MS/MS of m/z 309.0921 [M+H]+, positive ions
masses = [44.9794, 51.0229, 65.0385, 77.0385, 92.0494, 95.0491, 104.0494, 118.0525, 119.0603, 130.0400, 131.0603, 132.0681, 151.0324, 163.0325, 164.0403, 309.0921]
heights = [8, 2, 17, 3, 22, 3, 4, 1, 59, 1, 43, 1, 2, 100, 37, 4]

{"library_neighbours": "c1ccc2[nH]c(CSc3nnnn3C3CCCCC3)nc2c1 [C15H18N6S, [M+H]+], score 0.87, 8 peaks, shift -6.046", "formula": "C15H12N6S", "fragments": "164.0403 C8H8N2S+, 163.0325 C8H7N2S+, 131.0603 C8H7N2+, 119.0603 C7H7N2+, 44.9794 CHS+", "diagnostic_ions": "77.0385 = phenyl", "smiles": "n1nnc(SCc2nc3ccccc3[nH]2)n1-c1ccccc1", "name": "2-{[(1-phenyl-1H-tetraazol-5-yl)sulfanyl]methyl}-1H-benzimidazole", "instrument": "Orbitrap ID-X, MSn scans merged into one pseudo-MS2", "collision_energy": "NCE 15/20/40/60 merged"}
